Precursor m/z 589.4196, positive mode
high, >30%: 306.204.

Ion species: [2M+Na]+. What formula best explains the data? C16H29NO3. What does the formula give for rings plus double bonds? 3. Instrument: Bruker timsTOF Pro 2. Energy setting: 60 eV. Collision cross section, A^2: 240.9.
